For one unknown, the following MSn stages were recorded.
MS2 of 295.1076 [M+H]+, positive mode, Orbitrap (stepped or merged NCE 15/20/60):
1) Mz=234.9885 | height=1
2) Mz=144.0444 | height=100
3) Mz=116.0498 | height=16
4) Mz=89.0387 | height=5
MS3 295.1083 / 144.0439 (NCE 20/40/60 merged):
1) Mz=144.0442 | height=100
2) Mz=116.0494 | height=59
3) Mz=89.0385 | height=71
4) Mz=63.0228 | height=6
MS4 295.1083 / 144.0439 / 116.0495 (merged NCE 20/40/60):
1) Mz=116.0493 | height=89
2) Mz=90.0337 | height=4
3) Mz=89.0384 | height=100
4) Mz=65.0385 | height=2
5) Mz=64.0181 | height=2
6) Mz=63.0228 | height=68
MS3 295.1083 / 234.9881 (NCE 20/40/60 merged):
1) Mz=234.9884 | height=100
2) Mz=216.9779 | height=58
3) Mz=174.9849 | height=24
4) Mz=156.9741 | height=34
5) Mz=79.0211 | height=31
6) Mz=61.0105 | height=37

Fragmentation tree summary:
C17H15N2O3+, minus C8H9NO2 gives C9H6NO+, minus CO gives C8H6N+
Q: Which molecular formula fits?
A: C17H14N2O3
Q: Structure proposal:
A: COC(=O)c1ccccc1NC(=O)c1c[nH]c2ccccc12
Q: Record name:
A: Cephalandole B
